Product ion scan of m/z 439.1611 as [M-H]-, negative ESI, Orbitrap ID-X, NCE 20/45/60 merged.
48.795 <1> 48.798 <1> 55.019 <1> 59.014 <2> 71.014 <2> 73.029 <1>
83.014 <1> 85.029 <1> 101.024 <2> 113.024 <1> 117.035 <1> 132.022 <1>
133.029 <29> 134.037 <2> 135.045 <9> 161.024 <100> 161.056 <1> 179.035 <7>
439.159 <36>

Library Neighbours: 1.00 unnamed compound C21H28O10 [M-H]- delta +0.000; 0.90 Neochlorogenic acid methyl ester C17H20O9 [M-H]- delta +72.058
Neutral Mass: 440.1682
Candidate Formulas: C21H28O10 (+0.3 ppm), C15H21FN10O5 (+0.8 ppm), C20H23F3N4O4 (+2.8 ppm), C13H26FN8O6P (-3.0 ppm), C12H27F3N6O6S (+4.3 ppm); 109 CHNOPSFCl formulas within 5 ppm
Formula: C21H28O10
Diagnostic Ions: 179.035 = caffeate, 59.014 = acetate or sugar cross-ring ion
Np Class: Shikimates and Phenylpropanoids; Phenylpropanoids (C6-C3)
Smiles: O=C(C=Cc1ccc(O)c(O)c1)OC1C(OC2CCCCC2O)OC(CO)C(O)C1O
Name: Grandidentoside
Reported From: Populus grandidentata
